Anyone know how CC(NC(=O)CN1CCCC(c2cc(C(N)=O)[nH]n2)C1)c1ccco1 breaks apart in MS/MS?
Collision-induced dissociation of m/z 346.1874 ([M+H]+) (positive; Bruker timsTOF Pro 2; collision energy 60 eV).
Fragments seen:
65.040,6%|67.055,12%|91.055,10%|95.050,100%|134.097,13%|135.092,12%|147.056,16%|190.098,66%
